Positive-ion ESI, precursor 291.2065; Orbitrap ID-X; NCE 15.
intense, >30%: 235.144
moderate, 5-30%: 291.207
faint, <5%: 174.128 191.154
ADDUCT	[M+H]+
NEUTRAL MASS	290.1994
CANDIDATE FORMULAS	C17H26N2O2 (-0.7 ppm), C12H27ClN6 (+2.2 ppm), C10H26N8S (-3.1 ppm), C14H27FN2O3 (-4.6 ppm); 5 CHNOPSFCl formulas within 5 ppm
FORMULA	C17H26N2O2
FRAGMENTS	235.144 C13H19N2O2+
NEUTRAL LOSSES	C4H8 (butene) to 235.144
SMILES	CN1CC(NC(=O)OC(C)(C)C)CC(c2ccccc2)C1
